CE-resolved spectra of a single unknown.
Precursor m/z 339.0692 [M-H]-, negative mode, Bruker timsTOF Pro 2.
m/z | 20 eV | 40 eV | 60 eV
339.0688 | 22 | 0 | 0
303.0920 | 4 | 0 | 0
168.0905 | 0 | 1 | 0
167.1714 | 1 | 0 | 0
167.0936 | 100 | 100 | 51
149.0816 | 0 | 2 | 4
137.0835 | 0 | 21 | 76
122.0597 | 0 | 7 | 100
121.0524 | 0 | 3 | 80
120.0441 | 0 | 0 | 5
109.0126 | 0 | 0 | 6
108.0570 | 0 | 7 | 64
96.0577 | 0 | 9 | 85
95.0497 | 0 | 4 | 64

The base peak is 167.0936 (C7H11N4O-) when the collision energy is low and 122.0597 (C7H8NO-) when it is high.
1. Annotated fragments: 167.0936 C7H11N4O-, 137.0835 C6H9N4-, 122.0597 C7H8NO-, 121.0524 C5H5N4-, 108.0570 C5H6N3-, 95.0497 C6H7O-
2. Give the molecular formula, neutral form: C14H17ClN4O2S
3. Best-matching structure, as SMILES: Cc1n[nH]c(C2CN(C(=O)CCc3ccc(Cl)s3)CCO2)n1
